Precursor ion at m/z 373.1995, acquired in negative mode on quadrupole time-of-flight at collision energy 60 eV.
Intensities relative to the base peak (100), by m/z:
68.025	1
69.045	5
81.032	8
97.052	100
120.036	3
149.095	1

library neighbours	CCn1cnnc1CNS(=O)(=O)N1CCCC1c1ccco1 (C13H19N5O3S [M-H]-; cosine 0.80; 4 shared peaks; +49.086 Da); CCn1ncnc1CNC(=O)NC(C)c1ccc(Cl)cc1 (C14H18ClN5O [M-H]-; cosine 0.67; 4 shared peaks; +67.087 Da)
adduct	[M+HCOO]-
formula	C17H24N6O
fragments	97.052 C3H5N4-, 69.045 C3H5N2-
smiles	C1C(CNC(=O)NCc2nncn2CC)CCN1c1ccccc1
